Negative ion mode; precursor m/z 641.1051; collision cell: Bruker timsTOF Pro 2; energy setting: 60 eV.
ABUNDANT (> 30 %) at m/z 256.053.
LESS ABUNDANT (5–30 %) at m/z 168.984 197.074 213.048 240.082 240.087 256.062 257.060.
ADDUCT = [2M-H]-
FORMULA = C16H13ClFNO3
FRAGMENTS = 256.053 C15H11ClNO-
SMILES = c1cc(F)c(CC(=O)Nc2cccc(CC(=O)O)c2)c(Cl)c1
